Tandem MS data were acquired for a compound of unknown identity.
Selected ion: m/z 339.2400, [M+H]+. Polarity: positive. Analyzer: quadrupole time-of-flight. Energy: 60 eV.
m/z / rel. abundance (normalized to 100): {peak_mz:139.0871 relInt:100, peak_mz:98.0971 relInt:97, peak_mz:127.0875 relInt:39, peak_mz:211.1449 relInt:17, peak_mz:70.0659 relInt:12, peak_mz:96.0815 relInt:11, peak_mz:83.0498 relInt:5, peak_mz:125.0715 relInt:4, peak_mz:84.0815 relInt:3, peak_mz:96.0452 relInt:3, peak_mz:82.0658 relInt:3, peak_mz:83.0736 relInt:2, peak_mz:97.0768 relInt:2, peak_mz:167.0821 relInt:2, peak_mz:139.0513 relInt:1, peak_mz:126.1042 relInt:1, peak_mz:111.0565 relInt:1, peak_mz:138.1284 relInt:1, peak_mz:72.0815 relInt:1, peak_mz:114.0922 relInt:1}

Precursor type [M+H]+; M(neutral) = 339.2400 - 1.0073 = 338.2327 Da.
A 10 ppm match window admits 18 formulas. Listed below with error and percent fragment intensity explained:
C17H30N4O3 +2.8 ppm, 100%
C15H27FN8 -4.6 ppm, 93%
C22H30N2O -9.1 ppm, 93%
Under C17H30N4O3, m/z 211.1449 reads as C11H19N2O2+; under C15H27FN8 it has no valid formula.
Fragments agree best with C17H30N4O3, which has 5 rings plus double bonds and a +2.8 ppm error.
So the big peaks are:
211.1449 C11H19N2O2+, loss of C6H12N2O
139.0871 C7H11N2O+, loss of C10H20N2O2
127.0875 C6H11N2O+, loss of C11H20N2O2
98.0971 C6H12N+, loss of C11H19N3O3
96.0815 C6H10N+, loss of C11H21N3O3
83.0498 C5H7O+, loss of C12H24N4O2
70.0659 C4H8N+, loss of C13H23N3O3
Substructure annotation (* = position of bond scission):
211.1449 *C(=O)NC1CCN(CC2CCOC2)CC1
139.0871 *CN1CCC(NC(*)=O)CC1
127.0875 *N1CCCN(C)C(=O)C1
98.0971 *CN1CCC(*)CC1
Output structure CN1CCCN(C(=O)NC2CCN(CC3CCOC3)CC2)CC1=O, formula C17H30N4O3.
Stereochemical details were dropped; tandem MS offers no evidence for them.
